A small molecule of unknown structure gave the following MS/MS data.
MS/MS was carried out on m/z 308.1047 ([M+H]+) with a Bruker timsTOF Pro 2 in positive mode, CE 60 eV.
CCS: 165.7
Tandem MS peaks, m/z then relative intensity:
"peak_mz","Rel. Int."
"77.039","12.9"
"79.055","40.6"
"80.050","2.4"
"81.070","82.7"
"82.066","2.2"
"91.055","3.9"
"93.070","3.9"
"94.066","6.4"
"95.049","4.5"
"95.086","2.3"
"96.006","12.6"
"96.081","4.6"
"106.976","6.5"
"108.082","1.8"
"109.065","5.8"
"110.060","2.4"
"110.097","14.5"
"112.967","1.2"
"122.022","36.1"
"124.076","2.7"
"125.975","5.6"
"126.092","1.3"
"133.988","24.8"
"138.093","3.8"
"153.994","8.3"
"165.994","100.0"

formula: C12H16F3N3OS
smiles: NC(=O)C1CCCCC1NCc1nc(C(F)(F)F)cs1
name: 2-({[4-(trifluoromethyl)-1,3-thiazol-2-yl]methyl}amino)cyclohexane-1-carboxamide
